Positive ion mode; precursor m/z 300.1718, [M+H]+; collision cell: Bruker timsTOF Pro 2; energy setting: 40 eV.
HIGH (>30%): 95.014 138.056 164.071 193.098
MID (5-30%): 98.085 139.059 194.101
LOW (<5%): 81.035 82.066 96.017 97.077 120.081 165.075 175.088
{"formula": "C17H21N3O2", "smiles": "Cc1cccc(CCN2CCN(C(=O)c3ccco3)CC2)n1"}
